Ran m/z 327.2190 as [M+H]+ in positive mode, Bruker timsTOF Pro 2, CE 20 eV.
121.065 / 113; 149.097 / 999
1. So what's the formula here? C19H26N4O
2. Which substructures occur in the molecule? tertiary amine, benzene ring, piperazine
3. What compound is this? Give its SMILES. C1CN(c2nccnc2C)CCN1Cc1ccc(OCC)cc1C
